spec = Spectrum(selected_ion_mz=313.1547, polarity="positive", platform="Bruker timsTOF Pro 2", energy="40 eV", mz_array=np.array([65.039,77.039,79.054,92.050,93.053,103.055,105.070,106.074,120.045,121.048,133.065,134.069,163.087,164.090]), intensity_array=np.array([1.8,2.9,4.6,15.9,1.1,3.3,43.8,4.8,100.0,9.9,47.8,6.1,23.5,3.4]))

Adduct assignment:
[M+H]+
Neutral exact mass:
312.1474
Which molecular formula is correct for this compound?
C18H20N2O3
Functional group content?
amide, alcohol, benzene ring
Molecular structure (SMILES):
c1(C)ccc(C)c(C(=O)Nc2ccc(C(=O)NCCO)cc2)c1
Compound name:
N-{4-[(2-hydroxyethyl)carbamoyl]phenyl}-2,5-dimethylbenzamide
